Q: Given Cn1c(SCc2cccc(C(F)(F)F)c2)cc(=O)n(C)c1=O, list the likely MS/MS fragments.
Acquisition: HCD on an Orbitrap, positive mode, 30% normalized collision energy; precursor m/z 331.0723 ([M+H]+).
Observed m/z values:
strong (>30%): 141.0509 [C8H7F2+] 159.0416 [C8H6F3+] 311.0662 [C14H13F2N2O2S+]
medium (5-30%): 82.0286 222.0730 307.0749 331.0723 [C14H14F3N2O2S+]
